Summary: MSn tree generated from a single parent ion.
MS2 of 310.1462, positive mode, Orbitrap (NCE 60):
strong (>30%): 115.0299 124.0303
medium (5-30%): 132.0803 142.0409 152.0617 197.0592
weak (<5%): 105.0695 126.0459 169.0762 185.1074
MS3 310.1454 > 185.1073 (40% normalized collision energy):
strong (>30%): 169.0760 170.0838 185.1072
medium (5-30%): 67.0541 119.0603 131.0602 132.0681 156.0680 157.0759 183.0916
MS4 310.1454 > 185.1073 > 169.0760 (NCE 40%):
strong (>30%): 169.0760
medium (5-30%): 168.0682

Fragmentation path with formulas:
C17H17FN5+ -(C5H4FN3)-> C12H13N2+ -(CH4)-> C11H9N2+
{"adduct": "[M+H]+", "formula": "C17H16FN5", "smiles": "Fc1cnc(N2CC(n3c(C4CC4)nc4ccccc43)C2)nc1"}
